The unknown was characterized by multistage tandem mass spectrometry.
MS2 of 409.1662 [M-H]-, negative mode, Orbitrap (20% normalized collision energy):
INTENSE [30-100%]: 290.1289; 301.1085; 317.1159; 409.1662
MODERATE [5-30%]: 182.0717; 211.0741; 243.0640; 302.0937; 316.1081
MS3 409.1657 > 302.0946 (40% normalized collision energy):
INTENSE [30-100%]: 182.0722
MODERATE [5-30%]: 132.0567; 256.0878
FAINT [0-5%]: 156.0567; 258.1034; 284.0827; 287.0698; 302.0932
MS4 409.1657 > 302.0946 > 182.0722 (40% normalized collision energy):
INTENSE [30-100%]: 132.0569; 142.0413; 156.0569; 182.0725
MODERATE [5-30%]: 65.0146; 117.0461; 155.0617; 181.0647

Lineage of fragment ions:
C25H21N4O2- -(C7H9N)-> C18H12N3O2- -(C7H4O2)-> C11H8N3-
{"formula": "C25H22N4O2", "name": "4-(2-methoxyphenyl)-2-methyl-N-phenyl-1,4-dihydropyrimido[1,2-a]benzimidazole-3-carboxamide", "smiles": "COc1ccccc1C1C(C(=O)Nc2ccccc2)=C(C)Nc2nc3ccccc3n21"}
